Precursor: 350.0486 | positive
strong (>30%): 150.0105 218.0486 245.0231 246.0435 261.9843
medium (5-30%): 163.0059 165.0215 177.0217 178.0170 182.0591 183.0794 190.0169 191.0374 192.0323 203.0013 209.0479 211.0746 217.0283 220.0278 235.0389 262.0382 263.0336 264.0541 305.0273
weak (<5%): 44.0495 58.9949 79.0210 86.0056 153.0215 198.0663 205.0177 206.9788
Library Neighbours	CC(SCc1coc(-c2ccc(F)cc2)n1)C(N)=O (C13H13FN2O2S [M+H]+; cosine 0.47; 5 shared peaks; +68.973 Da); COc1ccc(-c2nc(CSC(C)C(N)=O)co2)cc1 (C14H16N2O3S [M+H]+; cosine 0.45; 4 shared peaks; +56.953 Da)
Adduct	[M+H]+
Formula	C14H12ClN5O2S
Fragments	305.0273 C13H10ClN4OS+; 261.9843 C11H5ClN3OS+; 245.0231 C11H6ClN4O+
Class	Azoles / Pyrazoles
Smiles	CC(Sc1nc2c(cnn2-c2cccc(Cl)c2)c(=O)[nH]1)C(N)=O
Name	HS38
Instrument	Orbitrap ID-X
Collision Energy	60% (normalized)
